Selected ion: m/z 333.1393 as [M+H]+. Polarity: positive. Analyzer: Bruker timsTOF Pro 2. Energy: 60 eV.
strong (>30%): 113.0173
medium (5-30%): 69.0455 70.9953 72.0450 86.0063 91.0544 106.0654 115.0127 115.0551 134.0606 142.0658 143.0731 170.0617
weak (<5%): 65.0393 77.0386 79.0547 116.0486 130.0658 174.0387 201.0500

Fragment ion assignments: 143.0731 C10H9N+; 142.0658 C10H8N+; 134.0606 C8H8NO+; 113.0173 C4H5N2S+; 106.0654 C7H8N+; 91.0544 C7H7+; 86.0063 C3H4NS+; 72.0450 C3H6NO+
m/z 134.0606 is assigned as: C8H8NO+
If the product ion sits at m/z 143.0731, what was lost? C6H12N3O2S
Molecular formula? C16H20N4O2S
RDB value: 9
Groups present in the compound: amide, aniline nitrogen, benzene ring, thiazole
Give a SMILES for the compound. N(Cc1csc(NC(C)=O)n1)c1ccc(C(=O)N(C)C)c(C)c1
